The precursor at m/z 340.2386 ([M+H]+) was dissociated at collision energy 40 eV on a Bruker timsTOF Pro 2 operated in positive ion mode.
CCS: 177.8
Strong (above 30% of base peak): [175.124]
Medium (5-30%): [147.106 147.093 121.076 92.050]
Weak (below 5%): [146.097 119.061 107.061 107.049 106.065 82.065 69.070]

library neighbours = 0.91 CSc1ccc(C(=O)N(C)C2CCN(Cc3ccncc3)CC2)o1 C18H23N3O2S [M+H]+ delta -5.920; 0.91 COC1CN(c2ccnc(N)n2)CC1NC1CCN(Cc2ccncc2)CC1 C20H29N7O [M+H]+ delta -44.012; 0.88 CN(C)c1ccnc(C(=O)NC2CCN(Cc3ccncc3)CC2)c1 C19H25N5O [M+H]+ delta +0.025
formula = C21H29N3O
precursor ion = C21H30N3O+
groups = phenol; secondary amine; tertiary amine; benzene ring; pyridine; piperidine
smiles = CC(CCc1ccc(O)cc1)NC1CCN(Cc2ccncc2)CC1
